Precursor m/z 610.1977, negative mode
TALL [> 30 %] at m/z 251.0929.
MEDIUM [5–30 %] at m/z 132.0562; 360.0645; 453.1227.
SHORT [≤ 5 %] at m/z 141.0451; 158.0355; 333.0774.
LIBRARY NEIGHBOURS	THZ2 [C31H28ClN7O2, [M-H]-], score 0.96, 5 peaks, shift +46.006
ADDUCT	[M+HCOO]-
CANDIDATE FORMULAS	C31H28ClN7O2 (+0.3 ppm), C18H34F6N3O8P (+1.3 ppm), C26H38Cl2FNO7 (-2.5 ppm); 261 CHNOPSFCl formulas within 5 ppm
FORMULA	C31H28ClN7O2
PRECURSOR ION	C32H29ClN7O4-
NAME	THZ1
SMILES	CN(C)CC=CC(=O)Nc1ccc(C(=O)Nc2cccc(Nc3ncc(Cl)c(-c4c[nH]c5ccccc45)n3)c2)cc1
INSTRUMENT	Orbitrap ID-X
COLLISION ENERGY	60% (normalized)
